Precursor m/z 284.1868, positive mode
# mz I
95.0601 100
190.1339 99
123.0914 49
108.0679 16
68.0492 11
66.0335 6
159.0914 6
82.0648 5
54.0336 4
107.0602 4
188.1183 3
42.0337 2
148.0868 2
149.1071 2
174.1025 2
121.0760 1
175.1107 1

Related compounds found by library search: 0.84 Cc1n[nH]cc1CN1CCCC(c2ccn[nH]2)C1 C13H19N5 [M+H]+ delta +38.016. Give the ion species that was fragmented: [M+H]+. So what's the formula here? C16H21N5. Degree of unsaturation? 9. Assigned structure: Cc1[nH]ncc1CN(C)c1nc(C2CC2)nc2c1CCC2. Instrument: Orbitrap ID-X. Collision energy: NCE 60%.
